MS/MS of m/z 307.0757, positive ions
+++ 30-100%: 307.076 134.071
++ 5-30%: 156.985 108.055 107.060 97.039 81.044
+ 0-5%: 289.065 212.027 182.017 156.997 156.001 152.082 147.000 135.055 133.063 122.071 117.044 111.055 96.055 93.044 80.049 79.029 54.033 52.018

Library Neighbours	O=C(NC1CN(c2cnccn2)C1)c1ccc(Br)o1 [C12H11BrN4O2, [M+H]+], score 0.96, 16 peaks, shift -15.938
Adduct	[M+H]+
Neutral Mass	306.0684
Formula	C14H12ClFN4O
Smiles	c1(F)cc(Cl)cc(C(=O)NC2CN(c3cnccn3)C2)c1
Name	3-chloro-5-fluoro-N-[1-(pyrazin-2-yl)azetidin-3-yl]benzamide
Instrument	Orbitrap ID-X
Collision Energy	merged NCE 20/30/45/60
